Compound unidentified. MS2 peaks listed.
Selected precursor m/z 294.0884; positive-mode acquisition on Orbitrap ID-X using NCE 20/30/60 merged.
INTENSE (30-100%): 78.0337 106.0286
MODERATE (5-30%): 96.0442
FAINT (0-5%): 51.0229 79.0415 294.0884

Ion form [M+H]+; neutral M computed as 294.0884 - 1.0073 = 293.0811.
Filtering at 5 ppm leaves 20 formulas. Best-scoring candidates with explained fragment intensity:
C13H12FN3O4 -0.2 ppm, 100%
C9H11N9OS +1.4 ppm, 100%
C14H16NO4P -1.9 ppm, 100%
C15H16ClNO3 -2.6 ppm, 100%
C16H11N3O3 +3.7 ppm, 100%
Candidate C16H11N3O3 preferred (+3.7 ppm, RDBE 13); candidates such as C13H12FN3O4 achieve the same coverage only with more heteroatom kinds.
Main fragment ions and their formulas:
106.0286 C6H4NO+, loss of C10H8N2O2
78.0337 C5H4N+, loss of C11H8N2O3
Product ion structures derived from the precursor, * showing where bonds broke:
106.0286 *C(=O)c1cccnc1
78.0337 *c1cccnc1
Our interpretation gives STAT5 Inhibitor (C16H11N3O3): O=C(NN=Cc1coc2ccccc2c1=O)c1cccnc1
